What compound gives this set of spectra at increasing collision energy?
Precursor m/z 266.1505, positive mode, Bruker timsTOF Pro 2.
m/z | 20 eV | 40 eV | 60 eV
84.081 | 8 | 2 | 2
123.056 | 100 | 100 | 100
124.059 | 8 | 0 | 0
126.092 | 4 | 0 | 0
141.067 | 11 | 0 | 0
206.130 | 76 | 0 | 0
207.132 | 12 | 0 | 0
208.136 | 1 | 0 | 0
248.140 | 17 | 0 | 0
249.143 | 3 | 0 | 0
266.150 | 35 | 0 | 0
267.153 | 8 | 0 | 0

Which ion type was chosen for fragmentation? [M+H]+. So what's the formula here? C13H19N3O3. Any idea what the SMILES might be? Cc1cc(C(=O)N2CCCCC2CC(=O)O)nn1C.
